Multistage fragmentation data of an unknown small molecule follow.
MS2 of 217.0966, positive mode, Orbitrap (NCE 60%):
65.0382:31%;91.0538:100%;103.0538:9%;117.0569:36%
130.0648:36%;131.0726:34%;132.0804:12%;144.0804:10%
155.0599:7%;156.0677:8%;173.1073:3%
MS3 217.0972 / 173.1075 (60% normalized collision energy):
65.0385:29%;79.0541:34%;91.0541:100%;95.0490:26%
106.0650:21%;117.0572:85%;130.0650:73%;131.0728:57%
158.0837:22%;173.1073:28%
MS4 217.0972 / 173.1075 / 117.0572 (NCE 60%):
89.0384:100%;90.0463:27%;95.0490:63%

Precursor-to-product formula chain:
C12H13N2O2+, minus CO2 gives C11H13N2+
Precursor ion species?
[M+H]+
Elemental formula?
C12H12N2O2
Molecular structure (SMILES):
Cc1ccccc1-n1ncc(C(=O)O)c1C
